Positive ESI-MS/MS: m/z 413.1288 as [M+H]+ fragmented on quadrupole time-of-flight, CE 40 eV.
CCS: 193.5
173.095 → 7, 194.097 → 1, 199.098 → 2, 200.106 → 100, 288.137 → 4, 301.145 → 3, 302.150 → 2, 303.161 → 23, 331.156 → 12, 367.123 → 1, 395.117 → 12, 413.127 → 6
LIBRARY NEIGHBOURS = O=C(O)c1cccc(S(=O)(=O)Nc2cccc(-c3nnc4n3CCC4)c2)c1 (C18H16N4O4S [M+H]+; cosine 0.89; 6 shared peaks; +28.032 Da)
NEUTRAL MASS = 412.1205
FORMULA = C20H20N4O4S
FRAGMENTS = 395.117 C20H19N4O3S+
SMILES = Cc1cc(C(=O)O)cc(S(=O)(=O)Nc2cccc(-c3nnc4n3CCC4)c2)c1C
NAME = 3,4-dimethyl-5-[(3-{5H,6H,7H-pyrrolo[2,1-c][1,2,4]triazol-3-yl}phenyl)sulfamoyl]benzoic acid
